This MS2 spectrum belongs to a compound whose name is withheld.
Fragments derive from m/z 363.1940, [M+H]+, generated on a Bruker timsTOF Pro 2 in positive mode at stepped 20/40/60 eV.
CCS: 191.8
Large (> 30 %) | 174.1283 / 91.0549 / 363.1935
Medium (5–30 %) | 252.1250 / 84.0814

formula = C20H22N6O
groups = amide, tertiary amine, benzene ring, piperidine, pyrazole, pyrimidine
smiles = C(=O)(Nc1cnn(-c2ncccn2)c1)C1CCCCN1Cc1ccccc1
